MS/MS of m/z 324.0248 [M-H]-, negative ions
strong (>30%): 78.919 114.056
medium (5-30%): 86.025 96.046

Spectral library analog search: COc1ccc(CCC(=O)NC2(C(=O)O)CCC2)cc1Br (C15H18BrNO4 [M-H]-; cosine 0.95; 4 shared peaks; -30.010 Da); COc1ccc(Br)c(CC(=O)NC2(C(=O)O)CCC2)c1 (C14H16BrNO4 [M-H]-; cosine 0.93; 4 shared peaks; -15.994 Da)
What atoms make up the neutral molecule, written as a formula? C14H16BrNO3
What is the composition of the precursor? C14H15BrNO3-
Q: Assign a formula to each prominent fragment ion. 114.056 C5H8NO2-, 96.046 C5H6NO-, 86.025 C3H4NO2-, 78.919 Br-
Hydrogen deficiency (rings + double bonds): 7
Substructure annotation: carboxylic acid; amide; benzene ring; aryl bromide
Proposed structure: O=C(CCc1ccccc1Br)NC1(C(=O)O)CCC1
Which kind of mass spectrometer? Bruker timsTOF Pro 2
CE: 40 eV
CCS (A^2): 171.7
